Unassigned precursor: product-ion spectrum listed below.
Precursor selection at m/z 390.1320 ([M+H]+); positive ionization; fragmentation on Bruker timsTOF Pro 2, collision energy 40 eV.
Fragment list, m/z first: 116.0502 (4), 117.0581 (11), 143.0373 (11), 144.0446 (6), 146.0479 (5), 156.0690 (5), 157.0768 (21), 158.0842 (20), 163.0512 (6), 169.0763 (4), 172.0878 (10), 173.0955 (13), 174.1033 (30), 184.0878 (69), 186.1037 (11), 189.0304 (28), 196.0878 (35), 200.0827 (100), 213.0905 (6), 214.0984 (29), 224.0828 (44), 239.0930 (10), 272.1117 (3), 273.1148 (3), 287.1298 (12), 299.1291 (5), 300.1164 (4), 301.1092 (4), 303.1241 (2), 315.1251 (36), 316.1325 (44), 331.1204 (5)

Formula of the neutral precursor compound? C19H15N7O3. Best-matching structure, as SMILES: c1ccc(-n2cc(C(=O)Nc3cc(-c4ncc[nH]4)ccc3C)nn2)cc1[N+](=O)[O-].
